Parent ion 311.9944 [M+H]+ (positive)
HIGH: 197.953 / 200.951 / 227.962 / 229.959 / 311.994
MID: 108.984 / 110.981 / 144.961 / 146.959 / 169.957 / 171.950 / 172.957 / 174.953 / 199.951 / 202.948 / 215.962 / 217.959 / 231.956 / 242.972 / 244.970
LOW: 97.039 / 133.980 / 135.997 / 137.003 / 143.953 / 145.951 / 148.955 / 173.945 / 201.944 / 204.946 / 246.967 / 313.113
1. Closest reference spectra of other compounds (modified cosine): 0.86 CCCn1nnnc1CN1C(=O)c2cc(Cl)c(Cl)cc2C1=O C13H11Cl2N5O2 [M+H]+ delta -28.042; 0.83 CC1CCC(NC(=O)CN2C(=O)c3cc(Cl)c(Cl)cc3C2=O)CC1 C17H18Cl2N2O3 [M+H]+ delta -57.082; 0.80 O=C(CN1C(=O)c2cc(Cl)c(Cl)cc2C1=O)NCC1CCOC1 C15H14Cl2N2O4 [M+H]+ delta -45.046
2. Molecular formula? C12H7Cl2N3O3
3. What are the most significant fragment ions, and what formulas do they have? 227.962 C9H4Cl2NO2+, 200.951 C8H3Cl2O2+, 197.953 C8H2Cl2NO+, 144.961 C6H3Cl2+, 108.984 C6H2Cl+
4. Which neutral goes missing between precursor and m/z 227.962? C3H4N2O
5. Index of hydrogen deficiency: 10
6. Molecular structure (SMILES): Cc1noc(CN2C(=O)c3cc(Cl)c(Cl)cc3C2=O)n1
7. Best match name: 5,6-dichloro-2-[(3-methyl-1,2,4-oxadiazol-5-yl)methyl]-2,3-dihydro-1H-isoindole-1,3-dione
8. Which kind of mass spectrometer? Bruker timsTOF Pro 2
9. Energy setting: stepped 20/40/60 eV
10. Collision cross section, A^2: 164.2
